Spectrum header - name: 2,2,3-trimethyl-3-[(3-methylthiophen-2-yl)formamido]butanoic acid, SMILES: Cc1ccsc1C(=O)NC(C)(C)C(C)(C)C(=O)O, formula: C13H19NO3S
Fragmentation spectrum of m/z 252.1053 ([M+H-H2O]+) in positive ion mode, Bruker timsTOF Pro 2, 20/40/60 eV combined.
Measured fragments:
97.0116 8 C5H5S+
125.0066 100 C6H5OS+
182.0645 18 C9H12NOS+
252.1052 9 C13H18NO2S+
CCS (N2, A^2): 153.4
